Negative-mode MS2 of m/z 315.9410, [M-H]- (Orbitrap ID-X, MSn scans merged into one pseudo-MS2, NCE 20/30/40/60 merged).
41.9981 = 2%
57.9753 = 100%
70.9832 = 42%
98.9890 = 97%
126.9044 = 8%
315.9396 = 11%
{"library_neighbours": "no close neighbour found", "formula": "C9H8IN3S", "fragments": "126.9044 I-; 98.9890 C2HN3S-", "smiles": "Ic1ccc(CSc2ncn[nH]2)cc1"}
